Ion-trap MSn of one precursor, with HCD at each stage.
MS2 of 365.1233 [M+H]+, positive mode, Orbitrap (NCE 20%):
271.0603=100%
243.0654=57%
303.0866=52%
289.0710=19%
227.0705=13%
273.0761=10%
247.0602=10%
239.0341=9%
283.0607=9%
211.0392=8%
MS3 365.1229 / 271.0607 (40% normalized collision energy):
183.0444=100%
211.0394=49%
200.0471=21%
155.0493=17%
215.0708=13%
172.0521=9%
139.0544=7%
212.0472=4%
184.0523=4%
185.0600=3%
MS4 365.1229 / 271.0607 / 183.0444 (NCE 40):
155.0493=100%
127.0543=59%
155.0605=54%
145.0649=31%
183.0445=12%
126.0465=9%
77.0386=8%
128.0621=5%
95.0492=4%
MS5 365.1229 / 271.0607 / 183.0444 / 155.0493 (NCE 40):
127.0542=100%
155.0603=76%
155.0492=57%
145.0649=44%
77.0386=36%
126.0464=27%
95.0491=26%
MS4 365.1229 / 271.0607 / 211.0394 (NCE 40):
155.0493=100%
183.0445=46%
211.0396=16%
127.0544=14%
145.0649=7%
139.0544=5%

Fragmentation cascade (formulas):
C18H21O8+, minus C3H10O3 gives C15H11O5+, minus C3H4O3 gives C12H7O2+, minus CO gives C11H7O+
C18H21O8+, minus C3H10O3 gives C15H11O5+, minus C2H4O2 gives C13H7O3+
1. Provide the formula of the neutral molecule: C18H20O8
2. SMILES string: COC(=O)CC1CC2(C(=O)c3c(O)cccc3C2(O)C(=O)OC)C(C)O1
